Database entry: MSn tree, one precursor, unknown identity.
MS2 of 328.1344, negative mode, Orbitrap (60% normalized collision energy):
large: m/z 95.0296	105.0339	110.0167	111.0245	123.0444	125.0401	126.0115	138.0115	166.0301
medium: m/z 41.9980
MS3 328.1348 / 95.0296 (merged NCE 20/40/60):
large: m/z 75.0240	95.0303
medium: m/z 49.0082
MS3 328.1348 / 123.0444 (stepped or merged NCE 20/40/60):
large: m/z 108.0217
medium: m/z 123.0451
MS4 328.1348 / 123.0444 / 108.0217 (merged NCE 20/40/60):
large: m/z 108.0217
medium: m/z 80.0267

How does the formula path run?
C19H19FNO3-, minus C13H15NO3 gives C6H4F-
Adduct: [M-H]-
Formula: C19H20FNO3
Smiles: COc1ccc(C(=O)NCC(O)(c2ccccc2)C2CC2)cc1F
